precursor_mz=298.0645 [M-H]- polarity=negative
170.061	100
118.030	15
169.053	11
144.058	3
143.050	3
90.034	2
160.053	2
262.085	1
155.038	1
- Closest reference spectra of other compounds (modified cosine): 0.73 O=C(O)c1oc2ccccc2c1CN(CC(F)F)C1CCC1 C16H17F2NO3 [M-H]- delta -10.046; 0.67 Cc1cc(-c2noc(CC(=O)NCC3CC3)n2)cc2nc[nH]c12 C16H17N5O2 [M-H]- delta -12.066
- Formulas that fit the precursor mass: C17H14ClNO2 (+1.6 ppm), C7H12ClF2N7O2 (+2.9 ppm), C18H9N3O2 (+7.7 ppm); 51 CHNOPSFCl formulas within 10 ppm
- Deduce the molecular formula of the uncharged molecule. C17H14ClNO2
- Calculated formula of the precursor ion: C17H13ClNO2-
- Can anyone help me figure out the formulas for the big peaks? 118.030 C7H4NO-
- Output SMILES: Cc1cc(C=C(Cl)c2nc3ccccc3o2)cc(C)c1O
- MS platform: Bruker timsTOF Pro 2
- CE: 60 eV
